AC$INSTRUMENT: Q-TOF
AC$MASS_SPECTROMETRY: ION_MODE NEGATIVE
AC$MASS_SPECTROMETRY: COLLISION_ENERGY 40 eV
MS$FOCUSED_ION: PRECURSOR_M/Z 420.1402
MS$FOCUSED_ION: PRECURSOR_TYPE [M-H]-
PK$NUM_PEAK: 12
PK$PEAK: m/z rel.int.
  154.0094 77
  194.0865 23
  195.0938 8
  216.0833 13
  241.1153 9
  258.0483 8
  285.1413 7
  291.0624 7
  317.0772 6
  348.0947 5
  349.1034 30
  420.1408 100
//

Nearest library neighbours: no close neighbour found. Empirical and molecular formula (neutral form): C20H24FN3O4S. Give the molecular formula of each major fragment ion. 349.1034 C17H18FN2O3S-; 317.0772 C16H14FN2O2S-; 291.0624 C14H12FN2O2S-; 195.0938 C10H12FN2O-. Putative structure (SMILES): N(c1cc(F)cc(N2CCOCC2)c1)S(=O)(=O)c1ccc(CCNC(C)=O)cc1.
